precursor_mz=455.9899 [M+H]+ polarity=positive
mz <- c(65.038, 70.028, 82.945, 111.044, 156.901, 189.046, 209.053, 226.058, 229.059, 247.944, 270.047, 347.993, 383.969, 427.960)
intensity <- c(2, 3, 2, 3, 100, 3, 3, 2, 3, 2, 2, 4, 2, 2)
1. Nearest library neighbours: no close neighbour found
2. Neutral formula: C16H11Cl3F3N3O3
3. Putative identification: Pyr3
4. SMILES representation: CCOC(=O)c1cnn(-c2ccc(NC(=O)C(Cl)=C(Cl)Cl)cc2)c1C(F)(F)F
5. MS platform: Orbitrap ID-X
6. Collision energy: 45% (normalized)
